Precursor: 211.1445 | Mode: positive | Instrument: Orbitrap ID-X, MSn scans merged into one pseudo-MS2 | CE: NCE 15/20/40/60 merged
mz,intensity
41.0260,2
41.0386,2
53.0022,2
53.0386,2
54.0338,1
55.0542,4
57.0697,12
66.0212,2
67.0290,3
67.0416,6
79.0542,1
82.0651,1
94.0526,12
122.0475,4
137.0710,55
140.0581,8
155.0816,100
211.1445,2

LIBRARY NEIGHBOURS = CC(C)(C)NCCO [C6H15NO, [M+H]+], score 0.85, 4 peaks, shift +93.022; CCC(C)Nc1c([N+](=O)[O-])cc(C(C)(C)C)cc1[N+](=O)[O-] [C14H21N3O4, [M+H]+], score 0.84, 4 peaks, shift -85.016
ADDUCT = [M+H]+
NEUTRAL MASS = 210.1368
CANDIDATE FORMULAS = C11H18N2O2 (+1.9 ppm), C8H19FN2O3 (-3.6 ppm)
FORMULA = C11H18N2O2
FRAGMENTS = 155.0816 C7H11N2O2+, 140.0581 C6H8N2O2+, 137.0710 C7H9N2O+, 94.0526 C5H6N2+, 57.0697 C4H9+
SMILES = CC(C)c1cc(C(=O)O)nn1C(C)(C)C
